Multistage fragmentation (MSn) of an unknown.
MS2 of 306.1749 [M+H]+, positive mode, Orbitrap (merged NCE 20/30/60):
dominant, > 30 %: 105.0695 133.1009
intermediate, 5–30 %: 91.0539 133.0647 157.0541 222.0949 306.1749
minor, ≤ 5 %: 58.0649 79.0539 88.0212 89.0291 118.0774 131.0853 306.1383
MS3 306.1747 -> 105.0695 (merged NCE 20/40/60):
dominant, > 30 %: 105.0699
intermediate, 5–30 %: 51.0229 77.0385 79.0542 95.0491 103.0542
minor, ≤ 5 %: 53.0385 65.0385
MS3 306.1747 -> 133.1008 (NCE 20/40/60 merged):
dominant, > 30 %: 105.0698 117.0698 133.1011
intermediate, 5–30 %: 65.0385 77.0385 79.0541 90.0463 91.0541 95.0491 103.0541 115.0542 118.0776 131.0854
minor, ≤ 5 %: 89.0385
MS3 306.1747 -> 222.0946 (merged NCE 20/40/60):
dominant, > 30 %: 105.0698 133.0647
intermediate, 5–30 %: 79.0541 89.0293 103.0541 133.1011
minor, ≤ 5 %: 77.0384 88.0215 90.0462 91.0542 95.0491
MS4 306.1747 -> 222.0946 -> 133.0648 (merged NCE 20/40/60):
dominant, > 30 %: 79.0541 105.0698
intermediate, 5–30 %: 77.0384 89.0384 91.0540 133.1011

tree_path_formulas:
C15H24N5S+ -(C7H15N5S)-> C8H9+
C15H24N5S+ -(C5H11N5S)-> C10H13+
{"formula": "C15H23N5S", "smiles": "CC(C)c1ccc(CNCCCSc2nnnn2C)cc1"}
